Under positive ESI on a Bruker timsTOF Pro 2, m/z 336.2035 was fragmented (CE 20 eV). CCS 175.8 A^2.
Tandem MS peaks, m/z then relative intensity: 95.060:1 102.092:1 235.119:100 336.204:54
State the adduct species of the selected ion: [M+H]+. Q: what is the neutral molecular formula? C16H25N5O3. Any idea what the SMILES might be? Cn1ccnc1CN1CCCC(NC(=O)N2CCCC(O)C2)C1=O.
